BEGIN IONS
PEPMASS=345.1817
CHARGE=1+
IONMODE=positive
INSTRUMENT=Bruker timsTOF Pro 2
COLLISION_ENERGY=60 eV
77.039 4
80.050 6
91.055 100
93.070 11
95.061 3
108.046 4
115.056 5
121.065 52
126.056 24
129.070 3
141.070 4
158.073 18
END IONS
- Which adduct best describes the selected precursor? [M+H]+
- Monoisotopic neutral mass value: 344.1736
- What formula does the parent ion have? C19H25N2O4+
- Major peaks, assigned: 126.056 C6H8NO2+; 121.065 C8H9O+; 91.055 C7H7+
- Propose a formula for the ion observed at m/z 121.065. C8H9O+
- Proposed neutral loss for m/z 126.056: C13H17NO2
- Anything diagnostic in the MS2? 91.055 = benzyl/tropylium; 77.039 = phenyl
- From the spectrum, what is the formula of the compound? C19H24N2O4
- Ring/double-bond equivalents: 9
- Which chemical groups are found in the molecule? amide; alcohol; methoxy; benzene ring
- Structure, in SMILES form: COc1ccccc1CC(C)CC(=O)N1CC(c2cc(CO)on2)C1
